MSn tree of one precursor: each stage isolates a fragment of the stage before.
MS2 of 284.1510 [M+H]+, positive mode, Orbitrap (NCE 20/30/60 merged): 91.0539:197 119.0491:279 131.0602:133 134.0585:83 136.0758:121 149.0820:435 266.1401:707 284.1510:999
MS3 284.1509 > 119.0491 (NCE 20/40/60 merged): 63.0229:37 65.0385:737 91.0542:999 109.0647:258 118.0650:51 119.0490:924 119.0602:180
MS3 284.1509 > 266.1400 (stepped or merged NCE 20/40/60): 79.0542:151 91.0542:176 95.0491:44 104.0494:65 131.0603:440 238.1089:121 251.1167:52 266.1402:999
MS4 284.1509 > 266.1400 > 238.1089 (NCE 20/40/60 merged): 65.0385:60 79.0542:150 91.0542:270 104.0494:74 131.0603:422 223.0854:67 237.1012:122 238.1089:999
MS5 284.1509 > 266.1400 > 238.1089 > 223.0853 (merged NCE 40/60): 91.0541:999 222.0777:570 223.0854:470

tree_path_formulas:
C15H18N5O+ -(C7H11N5)-> C8H7O+
C15H18N5O+ -(H2O)-> C15H16N5+ -(C2H4)-> C13H12N5+ -(CH3)-> C12H9N5+
{"formula": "C15H17N5O", "smiles": "CCc1nn(C)c2n[nH]c(NC(=O)c3ccc(C)cc3)c12"}
